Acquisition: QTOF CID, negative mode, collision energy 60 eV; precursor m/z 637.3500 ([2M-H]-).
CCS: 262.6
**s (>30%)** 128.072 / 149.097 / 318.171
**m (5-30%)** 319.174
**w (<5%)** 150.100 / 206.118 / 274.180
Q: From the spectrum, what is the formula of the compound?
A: C18H25NO4
Q: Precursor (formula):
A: C36H49N2O8-
Q: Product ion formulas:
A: 318.171 C18H24NO4-; 149.097 C10H13O-; 128.072 C6H10NO2-
Q: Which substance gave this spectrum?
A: 1-[2-(2-tert-butylphenoxy)acetyl]piperidine-4-carboxylic acid
Q: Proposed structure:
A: CC(C)(C)c1ccccc1OCC(=O)N1CCC(C(=O)O)CC1
